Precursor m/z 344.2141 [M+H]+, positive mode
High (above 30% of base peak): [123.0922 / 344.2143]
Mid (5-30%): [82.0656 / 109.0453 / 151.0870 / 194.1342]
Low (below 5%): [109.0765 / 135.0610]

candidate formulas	C20H26FN3O (+2.4 ppm), C10H27F2N9S (-2.9 ppm), C11H30ClN7O3 (-8.9 ppm); 25 CHNOPSFCl formulas within 10 ppm
formula	C20H26FN3O
smiles	Cc1nn(C)c(C)c1CC(=O)N1CCC(Cc2ccc(F)cc2)CC1
name	1-{4-[(4-fluorophenyl)methyl]piperidin-1-yl}-2-(1,3,5-trimethyl-1H-pyrazol-4-yl)ethan-1-one
instrument	Bruker timsTOF Pro 2
collision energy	stepped 20/40/60 eV
ccs	191.4
